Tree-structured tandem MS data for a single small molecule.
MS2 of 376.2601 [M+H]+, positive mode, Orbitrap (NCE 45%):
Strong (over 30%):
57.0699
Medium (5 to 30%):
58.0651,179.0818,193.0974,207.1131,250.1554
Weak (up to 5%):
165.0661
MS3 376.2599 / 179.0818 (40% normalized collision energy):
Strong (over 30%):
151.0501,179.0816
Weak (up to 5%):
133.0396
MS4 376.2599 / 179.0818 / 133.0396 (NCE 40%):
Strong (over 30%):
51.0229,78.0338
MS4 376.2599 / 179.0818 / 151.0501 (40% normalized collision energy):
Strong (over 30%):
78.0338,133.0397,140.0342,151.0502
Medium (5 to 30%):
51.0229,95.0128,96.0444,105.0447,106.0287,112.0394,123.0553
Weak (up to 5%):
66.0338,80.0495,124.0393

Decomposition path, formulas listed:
C21H34N3O3+, minus C12H23NO gives C9H11N2O2+, minus C2H6O gives C7H5N2O+
C21H34N3O3+, minus C12H23NO gives C9H11N2O2+, minus C2H4 gives C7H7N2O2+
- Molecular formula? C21H33N3O3
- Structure, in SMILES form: N1(c2ccc(C(=O)OCC)cn2)CCCN(C(=O)C(C)C(CC)CC)CC1
- Identify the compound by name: ethyl 6-[4-(3-ethyl-2-methylpentanoyl)-1,4-diazepan-1-yl]pyridine-3-carboxylate
